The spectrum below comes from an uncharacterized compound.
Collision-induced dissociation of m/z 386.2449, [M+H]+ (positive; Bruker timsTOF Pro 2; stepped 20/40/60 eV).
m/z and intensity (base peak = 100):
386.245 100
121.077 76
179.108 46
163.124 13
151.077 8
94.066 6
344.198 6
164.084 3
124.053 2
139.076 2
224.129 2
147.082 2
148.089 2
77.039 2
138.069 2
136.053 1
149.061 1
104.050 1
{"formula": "C22H31N3O3", "smiles": "COc1ccc(C(C)(C)C(=O)NC2CCCc3cnn(C(C)C)c32)cc1OC"}
